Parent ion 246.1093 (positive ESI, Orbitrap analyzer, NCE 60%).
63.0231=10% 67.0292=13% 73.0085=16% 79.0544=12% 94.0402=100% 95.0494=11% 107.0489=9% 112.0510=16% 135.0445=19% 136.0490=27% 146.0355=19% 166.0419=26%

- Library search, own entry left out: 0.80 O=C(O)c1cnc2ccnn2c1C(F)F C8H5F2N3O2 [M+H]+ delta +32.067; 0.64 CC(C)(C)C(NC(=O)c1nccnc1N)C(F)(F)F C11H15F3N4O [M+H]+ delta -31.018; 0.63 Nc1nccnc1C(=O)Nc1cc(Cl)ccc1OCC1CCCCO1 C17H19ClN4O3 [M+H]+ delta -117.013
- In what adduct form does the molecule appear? [M+Na]+
- What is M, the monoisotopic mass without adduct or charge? 223.1208
- Candidate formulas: C7H18ClN5O (+0.4 ppm), C6H18N5O2P (+1.2 ppm), C10H19F2NS (-2.5 ppm), C12H17NO3 (-3.4 ppm)
- Formula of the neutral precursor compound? C12H17NO3
- Composition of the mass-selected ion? C12H17NNaO3+
- Interpreted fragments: 146.0355 C9H6O2+, 136.0490 C6H9NaO2+, 112.0510 C6H8O2+, 95.0494 C6H7O+, 79.0544 C6H7+
- Inferred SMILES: O=C(O)C1CC=CCC1C(=O)N1CCCC1
